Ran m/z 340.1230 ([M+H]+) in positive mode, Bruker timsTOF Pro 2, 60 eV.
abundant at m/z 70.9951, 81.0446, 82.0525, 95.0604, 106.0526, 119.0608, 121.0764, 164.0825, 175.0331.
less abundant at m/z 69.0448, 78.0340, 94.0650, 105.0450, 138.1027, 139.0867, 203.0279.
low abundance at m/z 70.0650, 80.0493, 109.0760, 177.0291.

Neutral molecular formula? C17H17N5OS
Candidate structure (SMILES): O=C(Cc1csc(-c2cccnc2)n1)NC1CCc2nccn2C1
Which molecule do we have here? N-{5H,6H,7H,8H-imidazo[1,2-a]pyridin-6-yl}-2-[2-(pyridin-3-yl)-1,3-thiazol-4-yl]acetamide
